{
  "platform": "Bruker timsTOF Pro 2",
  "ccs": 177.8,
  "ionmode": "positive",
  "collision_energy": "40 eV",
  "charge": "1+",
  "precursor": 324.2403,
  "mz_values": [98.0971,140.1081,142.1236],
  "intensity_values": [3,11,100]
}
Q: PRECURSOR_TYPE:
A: [M+H]+
Q: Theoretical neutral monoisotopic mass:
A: 323.2321
Q: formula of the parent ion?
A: C16H30N5O2+
Q: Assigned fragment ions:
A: 142.1236 C8H16NO+; 140.1081 C8H14NO+
Q: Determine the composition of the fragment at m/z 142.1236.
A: C8H16NO+
Q: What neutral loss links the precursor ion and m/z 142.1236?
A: C8H14N4O
Q: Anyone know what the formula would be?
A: C16H29N5O2
Q: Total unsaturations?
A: 5
Q: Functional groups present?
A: amide, alcohol, tertiary amine, piperidine, pyrazole
Q: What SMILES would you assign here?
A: Cc1cc(NC(=O)CN(C)CC2CCN(CCO)CC2)n(C)n1
Q: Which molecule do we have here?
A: N-(1,3-dimethyl-1H-pyrazol-5-yl)-2-({[1-(2-hydroxyethyl)piperidin-4-yl]methyl}(methyl)amino)acetamide
